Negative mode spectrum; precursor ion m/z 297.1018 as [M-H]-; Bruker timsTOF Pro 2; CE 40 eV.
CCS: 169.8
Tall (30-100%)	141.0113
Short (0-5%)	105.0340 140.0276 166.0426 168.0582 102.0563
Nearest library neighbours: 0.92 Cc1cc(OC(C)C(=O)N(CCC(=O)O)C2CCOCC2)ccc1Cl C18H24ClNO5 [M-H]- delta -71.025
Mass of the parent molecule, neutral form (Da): 298.1084
Formula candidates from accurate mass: C14H19ClN2O3 (+2.2 ppm), C13H24Cl2O3 (-3.9 ppm), C8H20ClN6O2P (+5.7 ppm); 39 CHNOPSFCl formulas within 10 ppm
Molecular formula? C14H19ClN2O3
Please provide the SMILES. CCNC(=O)C(C)NC(=O)COc1ccc(Cl)cc1C
